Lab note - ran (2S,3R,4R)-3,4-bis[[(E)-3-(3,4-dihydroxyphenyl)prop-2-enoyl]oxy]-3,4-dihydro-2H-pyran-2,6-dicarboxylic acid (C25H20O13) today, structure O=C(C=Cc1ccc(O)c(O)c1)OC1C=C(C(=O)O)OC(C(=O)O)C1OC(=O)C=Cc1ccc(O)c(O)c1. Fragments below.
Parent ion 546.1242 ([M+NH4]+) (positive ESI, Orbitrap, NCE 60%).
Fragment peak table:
163.039	100	C9H7O3+
123.008	55	C6H3O3+
135.044	31	C8H7O2+
145.028	28	C9H5O2+
141.018	23	C6H5O4+
169.013	22	C7H5O5+
117.033	13	C8H5O+
89.038	6	C7H5+
